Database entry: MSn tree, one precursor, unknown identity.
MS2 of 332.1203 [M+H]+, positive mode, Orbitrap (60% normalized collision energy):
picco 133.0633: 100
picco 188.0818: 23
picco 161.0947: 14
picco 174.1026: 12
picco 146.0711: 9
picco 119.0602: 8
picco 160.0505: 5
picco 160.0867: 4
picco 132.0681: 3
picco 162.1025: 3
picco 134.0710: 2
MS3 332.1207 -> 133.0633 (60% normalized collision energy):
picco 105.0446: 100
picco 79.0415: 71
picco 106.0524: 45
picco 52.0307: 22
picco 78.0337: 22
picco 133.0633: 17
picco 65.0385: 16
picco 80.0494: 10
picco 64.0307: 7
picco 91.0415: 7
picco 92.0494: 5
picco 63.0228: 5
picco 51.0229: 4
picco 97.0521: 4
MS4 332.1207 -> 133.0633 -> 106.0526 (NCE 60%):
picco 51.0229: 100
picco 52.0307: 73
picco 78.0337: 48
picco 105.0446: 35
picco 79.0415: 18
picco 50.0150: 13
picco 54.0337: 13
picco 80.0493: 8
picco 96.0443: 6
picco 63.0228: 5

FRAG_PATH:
C17H16F2N3O2+ -(C10H9F2O2)-> C7H7N3+ -(CHN)-> C6H6N2+
{"formula": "C17H15F2N3O2", "smiles": "CCn1c(NC(=O)COc2ccc(F)cc2F)nc2ccccc21"}
